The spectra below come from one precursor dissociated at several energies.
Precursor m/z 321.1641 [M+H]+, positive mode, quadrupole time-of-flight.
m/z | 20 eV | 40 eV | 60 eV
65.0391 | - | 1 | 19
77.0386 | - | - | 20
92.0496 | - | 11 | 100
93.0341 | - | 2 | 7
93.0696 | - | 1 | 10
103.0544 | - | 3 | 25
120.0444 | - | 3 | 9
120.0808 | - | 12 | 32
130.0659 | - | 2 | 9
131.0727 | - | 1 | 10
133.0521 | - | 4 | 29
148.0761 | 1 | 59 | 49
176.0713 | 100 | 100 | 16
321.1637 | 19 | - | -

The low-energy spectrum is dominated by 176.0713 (C10H10NO2+), the high-energy spectrum by 92.0496 (C6H6N+).
Fragments: 176.0713 C10H10NO2+, 148.0761 C9H10NO+, 133.0521 C8H7NO+, 120.0808 C8H10N+, 92.0496 C6H6N+, 77.0386 C6H5+, 65.0391 C5H5+
Formula: C17H24N2O2S
Smiles: CCSC1CCCC1NC(=O)c1cccc(NC(=O)CC)c1
